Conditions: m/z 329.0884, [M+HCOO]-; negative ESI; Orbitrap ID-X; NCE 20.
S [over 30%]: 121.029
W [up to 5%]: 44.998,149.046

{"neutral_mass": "284.0896", "formula": "C13H16O7", "fragments": "121.029 C7H5O2-", "class": "Carbohydrates and carbohydrate conjugates", "groups": "aldehyde; alcohol; glycoside; benzene ring", "smiles": "C1(O)C(CO)OC(Oc2ccc(C=O)cc2)C(O)C1O", "name": "Helicide"}
